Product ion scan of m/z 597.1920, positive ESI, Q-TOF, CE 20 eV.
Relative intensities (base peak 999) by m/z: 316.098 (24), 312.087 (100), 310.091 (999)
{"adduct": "[2M+Na]+", "formula": "C13H21NO2S2", "precursor_ion": "C26H42N2NaO4S4+"}
